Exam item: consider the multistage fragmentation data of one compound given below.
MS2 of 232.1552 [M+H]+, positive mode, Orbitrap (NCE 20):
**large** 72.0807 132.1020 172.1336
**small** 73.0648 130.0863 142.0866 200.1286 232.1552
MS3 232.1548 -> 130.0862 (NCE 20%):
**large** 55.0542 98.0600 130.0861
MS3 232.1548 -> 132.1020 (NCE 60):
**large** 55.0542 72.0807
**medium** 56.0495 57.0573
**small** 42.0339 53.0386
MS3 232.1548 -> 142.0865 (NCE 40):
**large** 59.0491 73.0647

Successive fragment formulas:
C11H22NO4+ -(C5H10O2)-> C6H12NO2+
C11H22NO4+ -(C5H8O2)-> C6H14NO2+
C11H22NO4+ -(C4H10O2)-> C7H12NO2+
- Which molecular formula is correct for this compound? C11H21NO4
- Structure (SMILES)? COC(=O)C(NC(=O)C(O)C(C)C)C(C)C
